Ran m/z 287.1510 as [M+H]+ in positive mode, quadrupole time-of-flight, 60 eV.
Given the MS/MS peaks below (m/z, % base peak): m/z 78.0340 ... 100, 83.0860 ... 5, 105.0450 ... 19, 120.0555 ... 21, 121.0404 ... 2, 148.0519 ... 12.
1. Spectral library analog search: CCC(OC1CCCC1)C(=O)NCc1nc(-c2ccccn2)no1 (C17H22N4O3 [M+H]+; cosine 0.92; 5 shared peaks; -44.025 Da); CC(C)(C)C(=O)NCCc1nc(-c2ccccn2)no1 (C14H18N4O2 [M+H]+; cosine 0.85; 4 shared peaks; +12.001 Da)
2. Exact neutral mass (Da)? 286.1430
3. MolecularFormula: C15H18N4O2
4. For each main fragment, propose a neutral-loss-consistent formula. 148.0519 C7H6N3O+; 120.0555 C6H6N3+; 78.0340 C5H4N+
5. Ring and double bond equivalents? 9
6. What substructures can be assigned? amide; pyridine
7. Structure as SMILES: CC1(C)CC(C(=O)NCc2nc(-c3ccccn3)no2)C1
8. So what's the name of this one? 3,3-dimethyl-N-{[3-(pyridin-2-yl)-1,2,4-oxadiazol-5-yl]methyl}cyclobutane-1-carboxamide
